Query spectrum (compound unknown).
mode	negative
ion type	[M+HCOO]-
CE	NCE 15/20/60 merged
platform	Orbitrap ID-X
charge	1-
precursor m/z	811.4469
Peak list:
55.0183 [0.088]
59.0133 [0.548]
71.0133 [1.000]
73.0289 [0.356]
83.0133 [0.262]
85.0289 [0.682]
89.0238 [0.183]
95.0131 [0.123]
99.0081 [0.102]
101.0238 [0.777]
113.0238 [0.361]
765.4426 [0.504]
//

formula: C41H66O13
np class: Terpenoids > Triterpenoids
smiles: CC1CCC2(C(=O)O)CCC3(C)C(=CCC4C5(C)CCC(OC6OCC(O)C(O)C6OC6OC(CO)C(O)C(O)C6O)C(C)(C)C5CCC43C)C2C1(C)O
name: Ilexoside D
main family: Aquifoliaceae
